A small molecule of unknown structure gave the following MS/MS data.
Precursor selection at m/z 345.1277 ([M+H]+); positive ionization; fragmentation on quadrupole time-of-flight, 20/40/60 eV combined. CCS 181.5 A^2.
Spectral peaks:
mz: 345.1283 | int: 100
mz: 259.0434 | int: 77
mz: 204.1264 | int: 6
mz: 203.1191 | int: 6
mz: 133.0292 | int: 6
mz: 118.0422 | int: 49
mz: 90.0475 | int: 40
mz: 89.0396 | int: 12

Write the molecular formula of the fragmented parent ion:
C18H21N2O3S+
m/z 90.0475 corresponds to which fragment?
C7H6+
Neutral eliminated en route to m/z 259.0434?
C4H10N2
Give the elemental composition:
C18H20N2O3S
RDBE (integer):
10
Enter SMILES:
NC1CCN(C(=O)c2cccc(CS(=O)(=O)c3ccccc3)c2)C1
